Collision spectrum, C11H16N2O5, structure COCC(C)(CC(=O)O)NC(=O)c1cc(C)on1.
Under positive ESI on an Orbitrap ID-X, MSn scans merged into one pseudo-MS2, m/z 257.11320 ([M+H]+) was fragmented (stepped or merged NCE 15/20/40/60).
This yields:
43.01784:137[C2H3O+] 45.03351:90[C2H5O+] 53.03854:321[C4H5+] 55.05418:117[C4H7+] 71.04902:135[C4H7O+] 81.03339:259[C5H5O+] 85.06469:119[C5H9O+] 96.04433:80[C5H6NO+] 99.04399:527[C5H7O2+] 110.02359:83[C5H4NO2+] 113.05963:999[C6H9O2+] 127.05018:207[C5H7N2O2+] 128.03404:262[C5H6NO3+] 165.06594:94[C8H9N2O2+] 225.08726:358[C10H13N2O4+] 239.10285:571[C11H15N2O4+]
